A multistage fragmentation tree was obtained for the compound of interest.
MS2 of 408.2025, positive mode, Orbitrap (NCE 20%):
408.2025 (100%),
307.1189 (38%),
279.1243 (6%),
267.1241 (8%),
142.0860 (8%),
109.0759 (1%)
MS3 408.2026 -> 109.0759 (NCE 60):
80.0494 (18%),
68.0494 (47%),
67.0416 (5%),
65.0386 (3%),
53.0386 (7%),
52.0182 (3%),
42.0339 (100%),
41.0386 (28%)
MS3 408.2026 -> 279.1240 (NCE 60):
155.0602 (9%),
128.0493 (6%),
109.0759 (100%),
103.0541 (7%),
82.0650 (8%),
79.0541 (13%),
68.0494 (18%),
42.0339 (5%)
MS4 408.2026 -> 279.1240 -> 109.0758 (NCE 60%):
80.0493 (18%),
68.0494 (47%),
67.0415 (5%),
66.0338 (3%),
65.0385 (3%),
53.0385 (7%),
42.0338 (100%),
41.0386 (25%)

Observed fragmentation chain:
C22H26N5O3+ -(C6H11NO2)-> C16H15N4O+
ADDUCT	[M+H]+
FORMULA	C22H25N5O3
SMILES	Cc1cc(C)n(-c2nc(-c3ccccc3)cc(=O)n2CC(=O)NCC2CCCO2)n1
